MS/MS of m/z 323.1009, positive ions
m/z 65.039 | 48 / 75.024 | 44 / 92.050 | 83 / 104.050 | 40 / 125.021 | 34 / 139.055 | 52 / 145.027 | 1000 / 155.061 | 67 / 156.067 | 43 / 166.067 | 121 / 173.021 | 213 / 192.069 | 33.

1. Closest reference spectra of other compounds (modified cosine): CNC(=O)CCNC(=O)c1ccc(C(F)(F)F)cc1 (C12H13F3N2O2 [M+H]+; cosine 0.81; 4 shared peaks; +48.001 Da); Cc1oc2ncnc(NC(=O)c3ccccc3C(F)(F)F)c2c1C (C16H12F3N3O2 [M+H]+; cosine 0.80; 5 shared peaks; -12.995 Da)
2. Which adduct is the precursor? [M+H]+
3. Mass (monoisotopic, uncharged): 322.0929
4. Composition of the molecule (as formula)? C16H13F3N2O2
5. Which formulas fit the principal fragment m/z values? 192.069 C13H8N2+, 173.021 C8H4F3O+, 145.027 C7H4F3+, 92.050 C6H6N+
6. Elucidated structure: CC(=O)Nc1cccc(NC(=O)c2ccccc2C(F)(F)F)c1
7. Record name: N-(3-acetamidophenyl)-2-(trifluoromethyl)benzamide
8. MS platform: Bruker timsTOF Pro 2
9. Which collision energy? 60 eV
10. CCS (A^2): 185.2
